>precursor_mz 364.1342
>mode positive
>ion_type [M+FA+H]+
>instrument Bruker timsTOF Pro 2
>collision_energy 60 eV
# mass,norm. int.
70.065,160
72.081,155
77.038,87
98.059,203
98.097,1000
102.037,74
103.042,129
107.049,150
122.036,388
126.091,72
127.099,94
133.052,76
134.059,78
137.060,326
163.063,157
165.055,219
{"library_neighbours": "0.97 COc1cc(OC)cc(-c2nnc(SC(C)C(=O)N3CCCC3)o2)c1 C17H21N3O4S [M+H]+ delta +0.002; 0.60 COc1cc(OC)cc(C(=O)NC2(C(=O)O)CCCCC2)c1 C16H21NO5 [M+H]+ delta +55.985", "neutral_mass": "317.1232", "candidate_formulas": "C14H24NO3PS (0.0 ppm), C11H25FNO4PS (-3.6 ppm), C12H25ClFNO3S (-4.2 ppm), C13H23N3O2S2 (-5.4 ppm); 49 CHNOPSFCl formulas within 10 ppm", "formula": "C13H23N3O2S2", "fragments": "98.097 C6H12N+, 72.081 C4H10N+, 70.065 C4H8N+", "smiles": "Cc1nc(C)c(C(C)NS(=O)(=O)N2CCCCCC2)s1"}
